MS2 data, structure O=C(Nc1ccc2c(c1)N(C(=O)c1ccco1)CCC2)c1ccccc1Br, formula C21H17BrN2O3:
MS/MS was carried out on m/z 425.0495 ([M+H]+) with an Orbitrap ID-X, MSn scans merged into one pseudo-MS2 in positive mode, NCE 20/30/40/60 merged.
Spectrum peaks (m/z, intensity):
Dominant (over 30%): 76.0306 [C6H4+] 182.9440 [C7H4BrO+] 182.9552 | Intermediate (5 to 30%): 75.0228 [C6H3+] 94.0412 172.9597 197.0708 [C12H9N2O+] 225.1024 [C14H13N2O+]
